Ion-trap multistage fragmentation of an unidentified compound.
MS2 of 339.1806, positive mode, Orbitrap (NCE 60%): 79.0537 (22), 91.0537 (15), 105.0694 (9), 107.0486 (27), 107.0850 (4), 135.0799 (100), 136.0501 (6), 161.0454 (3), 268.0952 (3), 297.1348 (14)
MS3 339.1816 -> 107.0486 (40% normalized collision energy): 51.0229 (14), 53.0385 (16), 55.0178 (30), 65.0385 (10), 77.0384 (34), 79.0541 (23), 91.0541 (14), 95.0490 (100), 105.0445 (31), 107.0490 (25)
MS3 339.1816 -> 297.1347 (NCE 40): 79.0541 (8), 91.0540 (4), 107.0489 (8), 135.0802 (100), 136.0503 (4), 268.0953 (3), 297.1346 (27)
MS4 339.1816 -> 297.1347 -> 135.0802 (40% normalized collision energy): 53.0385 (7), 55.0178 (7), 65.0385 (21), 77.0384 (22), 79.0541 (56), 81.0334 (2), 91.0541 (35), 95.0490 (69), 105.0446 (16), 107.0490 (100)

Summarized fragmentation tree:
C19H23N4O2+ -(C12H16N4O)-> C7H7O+
C19H23N4O2+ -(C3H6)-> C16H17N4O2+ -(C7H6N4O)-> C9H11O+
Question: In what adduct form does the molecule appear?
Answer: [M+H]+
Question: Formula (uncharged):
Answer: C19H22N4O2
Question: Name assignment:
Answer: 2-{[(3-ETHOXYPHENYL)METHYL]AMINO}-4-(PROPAN-2-YL)-3H,4H-PYRIDO[3,4-B]PYRAZIN-3-ONE
Question: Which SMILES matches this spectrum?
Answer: c1cc2nc(NCc3cccc(OCC)c3)c(=O)n(C(C)C)c2cn1
